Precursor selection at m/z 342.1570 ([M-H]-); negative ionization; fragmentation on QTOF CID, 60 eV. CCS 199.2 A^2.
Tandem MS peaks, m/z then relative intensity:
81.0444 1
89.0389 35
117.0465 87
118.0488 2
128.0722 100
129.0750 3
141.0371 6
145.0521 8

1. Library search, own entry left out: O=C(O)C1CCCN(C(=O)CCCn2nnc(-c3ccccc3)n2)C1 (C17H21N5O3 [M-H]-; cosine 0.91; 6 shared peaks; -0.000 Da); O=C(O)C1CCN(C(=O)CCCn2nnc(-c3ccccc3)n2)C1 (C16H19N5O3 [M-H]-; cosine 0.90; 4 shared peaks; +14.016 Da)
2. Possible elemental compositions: C17H21N5O3 (-0.5 ppm), C11H26ClN5O5 (+5.9 ppm), C10H26N5O6P (+6.4 ppm); 41 CHNOPSFCl formulas within 10 ppm
3. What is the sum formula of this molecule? C17H21N5O3
4. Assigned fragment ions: 145.0521 C7H5N4-, 128.0722 C6H10NO2-
5. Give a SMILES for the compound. CC1(C(=O)O)CCN(C(=O)CCCn2nnc(-c3ccccc3)n2)C1
6. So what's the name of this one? 3-methyl-1-[4-(5-phenyl-2H-1,2,3,4-tetrazol-2-yl)butanoyl]pyrrolidine-3-carboxylic acid
